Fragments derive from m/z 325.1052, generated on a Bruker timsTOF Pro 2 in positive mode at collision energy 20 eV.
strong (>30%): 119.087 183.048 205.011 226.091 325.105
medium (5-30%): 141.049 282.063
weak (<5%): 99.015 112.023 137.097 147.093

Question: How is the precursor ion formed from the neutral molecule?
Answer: [M+H]+
Question: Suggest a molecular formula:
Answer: C15H20N2O2S2
Question: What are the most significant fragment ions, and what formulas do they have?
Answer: 226.091 C11H16NO2S+, 183.048 C9H11O2S+, 119.087 C9H11+
Question: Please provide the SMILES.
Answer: Cc1cc(C)c(S(=O)(=O)N(C)CCc2nccs2)c(C)c1
